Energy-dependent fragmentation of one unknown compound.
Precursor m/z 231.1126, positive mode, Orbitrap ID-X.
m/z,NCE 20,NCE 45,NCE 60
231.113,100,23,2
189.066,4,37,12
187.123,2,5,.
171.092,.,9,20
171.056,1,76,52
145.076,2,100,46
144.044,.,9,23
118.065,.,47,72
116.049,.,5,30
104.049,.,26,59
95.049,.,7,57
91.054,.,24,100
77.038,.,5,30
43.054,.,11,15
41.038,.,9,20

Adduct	[M+H]+
Fragments	189.066 C10H9N2O2+, 171.092 C11H11N2+, 171.056 C10H7N2O+, 145.076 C9H9N2+, 77.038 C6H5+, 43.054 C3H7+, 41.038 C3H5+
Formula	C13H14N2O2
Smiles	O=C(O)c1cnn(-c2ccccc2)c1C(C)C
